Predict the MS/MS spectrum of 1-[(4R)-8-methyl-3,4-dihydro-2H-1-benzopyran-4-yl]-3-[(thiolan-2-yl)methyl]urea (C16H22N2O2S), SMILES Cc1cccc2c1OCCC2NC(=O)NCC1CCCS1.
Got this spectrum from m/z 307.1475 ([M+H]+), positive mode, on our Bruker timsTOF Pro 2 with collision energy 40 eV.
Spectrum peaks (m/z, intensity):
(91.055 10%) C7H7+|(101.043 44%) C5H9S+|(105.071 2%) C8H9+|(117.071 6%) C9H9+|(119.086 52%) C9H11+|(129.071 4%) C10H9+|(132.058 4%) C9H8O+|(147.081 100%) C10H11O+
Collision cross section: 170.1
